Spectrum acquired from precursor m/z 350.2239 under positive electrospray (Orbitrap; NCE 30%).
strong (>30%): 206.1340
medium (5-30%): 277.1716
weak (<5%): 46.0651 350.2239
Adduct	[M+H]+
Formula	C19H28FN3O2
Precursor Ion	C19H29FN3O2+
Fragments	277.1716 C16H22FN2O+, 206.1340 C13H17FN+
Smiles	CC(NC(=O)CN1CCC(Cc2cccc(F)c2)CC1)C(=O)N(C)C
